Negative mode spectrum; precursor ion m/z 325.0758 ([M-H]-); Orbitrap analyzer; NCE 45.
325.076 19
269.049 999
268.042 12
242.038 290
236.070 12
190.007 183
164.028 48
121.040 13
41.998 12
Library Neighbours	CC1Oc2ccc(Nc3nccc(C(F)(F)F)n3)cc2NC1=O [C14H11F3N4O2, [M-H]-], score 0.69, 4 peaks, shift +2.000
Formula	C16H14N4O2S
Fragments	269.049 C13H9N4OS-, 164.028 C7H6N3S-
Groups	amide, benzene ring, pyridine, thiazole
Smiles	CCC(=O)Nc1nc2ccc(NC(=O)c3cccnc3)cc2s1
